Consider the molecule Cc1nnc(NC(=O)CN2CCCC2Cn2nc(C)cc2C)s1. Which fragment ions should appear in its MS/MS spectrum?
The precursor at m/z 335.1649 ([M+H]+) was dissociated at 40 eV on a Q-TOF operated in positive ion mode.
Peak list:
# Large (over 30%)
96.081, 124.076
# Medium (5 to 30%)
84.081, 128.028, 192.150, 239.097
# Small (up to 5%)
69.070, 109.077, 112.076, 140.028, 209.086, 211.102
Collision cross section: 179.4
